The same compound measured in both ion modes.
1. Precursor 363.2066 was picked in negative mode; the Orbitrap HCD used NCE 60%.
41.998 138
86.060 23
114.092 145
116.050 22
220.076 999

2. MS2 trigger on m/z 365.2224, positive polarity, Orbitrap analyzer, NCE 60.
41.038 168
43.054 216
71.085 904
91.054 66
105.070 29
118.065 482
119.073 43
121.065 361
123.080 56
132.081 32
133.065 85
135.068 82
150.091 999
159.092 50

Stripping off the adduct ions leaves 364.2139 from 363.2066 as [M-H]-, 364.2151 from 365.2224 as [M+H]+.
What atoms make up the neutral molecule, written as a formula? C23H28N2O2. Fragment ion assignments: from the [M-H]- precursor, 220.076 C15H10NO-; 114.092 C6H12NO-; 41.998 CNO-. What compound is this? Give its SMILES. CCC(CC)C(=O)NCC(c1ccc(OC)cc1)c1c[nH]c2ccccc12.
